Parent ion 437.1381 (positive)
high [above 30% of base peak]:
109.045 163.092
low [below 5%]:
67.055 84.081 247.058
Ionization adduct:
[M+H]+
Empirical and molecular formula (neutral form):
C21H25FN2O3S2
Indicative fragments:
109.045 = fluorobenzyl; 84.081 = tetrahydropyridinium (piperidine type)
List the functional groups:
amide; sulfonamide; benzene ring; piperidine; thiophene; aryl fluoride
Which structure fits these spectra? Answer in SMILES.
O=C(N1CCC(NS(=O)(=O)c2cccs2)CC1)C1(c2ccccc2F)CCCC1
Instrument:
Bruker timsTOF Pro 2
CE:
40 eV
CCS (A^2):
198.2
